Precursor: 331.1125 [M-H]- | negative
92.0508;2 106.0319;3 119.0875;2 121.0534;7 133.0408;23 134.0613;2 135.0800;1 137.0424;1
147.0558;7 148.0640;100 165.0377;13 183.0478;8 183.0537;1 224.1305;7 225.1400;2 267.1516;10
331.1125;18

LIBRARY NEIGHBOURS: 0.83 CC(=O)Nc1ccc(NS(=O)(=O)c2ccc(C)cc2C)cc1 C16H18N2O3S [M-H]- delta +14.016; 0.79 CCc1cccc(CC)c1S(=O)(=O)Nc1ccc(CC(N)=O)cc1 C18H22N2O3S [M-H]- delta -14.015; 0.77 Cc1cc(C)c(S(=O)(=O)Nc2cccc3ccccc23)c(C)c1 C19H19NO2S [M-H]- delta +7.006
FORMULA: C17H20N2O3S
RDBE: 9
GROUPS: amide, aniline nitrogen, sulfonamide, benzene ring
SMILES: CC(=O)Nc1ccc(NS(=O)(=O)c2c(C)cc(C)cc2C)cc1
INSTRUMENT: Bruker timsTOF Pro 2
COLLISION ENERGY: 40 eV
CCS: 180.6
